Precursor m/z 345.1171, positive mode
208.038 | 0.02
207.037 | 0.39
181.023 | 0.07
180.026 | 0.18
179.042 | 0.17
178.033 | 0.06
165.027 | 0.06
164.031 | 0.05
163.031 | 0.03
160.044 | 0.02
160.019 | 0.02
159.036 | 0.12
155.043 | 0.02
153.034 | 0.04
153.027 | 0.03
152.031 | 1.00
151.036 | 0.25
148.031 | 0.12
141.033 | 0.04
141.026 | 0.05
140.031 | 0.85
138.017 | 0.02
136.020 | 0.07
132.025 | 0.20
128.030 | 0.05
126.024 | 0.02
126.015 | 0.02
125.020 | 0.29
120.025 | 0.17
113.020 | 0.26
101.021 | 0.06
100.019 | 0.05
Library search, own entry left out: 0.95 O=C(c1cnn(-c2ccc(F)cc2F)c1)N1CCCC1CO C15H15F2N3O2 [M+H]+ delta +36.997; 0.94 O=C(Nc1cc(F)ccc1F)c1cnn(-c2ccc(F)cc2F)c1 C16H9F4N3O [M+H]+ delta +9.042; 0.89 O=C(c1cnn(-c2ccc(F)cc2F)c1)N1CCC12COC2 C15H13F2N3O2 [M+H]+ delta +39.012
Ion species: [M+H]+
Candidate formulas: C15H19F2N2O3P (-0.9 ppm), C17H14F2N4O2 (+3.9 ppm), C14H27Cl2O3P (+6.8 ppm), C13H21N4O3PS (+7.6 ppm), C10H19F3N6S2 (+9.7 ppm); 83 CHNOPSFCl formulas within 10 ppm
Which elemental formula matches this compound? C17H14F2N4O2
Top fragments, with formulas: 207.037 C10H5F2N2O+; 179.042 C9H5F2N2+; 178.033 C9H4F2N2+; 164.031 C9H4F2N+; 113.020 C6H3F2+
SMILES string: c1(N(C)C(=O)c2cnn(-c3ccc(F)cc3F)c2)cccnc1OC
Instrument: Bruker timsTOF Pro 2
Collision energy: 60 eV
